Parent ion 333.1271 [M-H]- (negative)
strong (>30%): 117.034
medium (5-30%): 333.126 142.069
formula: C17H22N2O3S
rdbe: 8
groups: amide; tertiary amine; benzene ring; furan
smiles: CC(C)(CNC(=O)c1cc2ccccc2o1)N1CCS(=O)CC1
instrument: Bruker timsTOF Pro 2
collision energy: 20/40/60 eV combined
ccs: 183.4
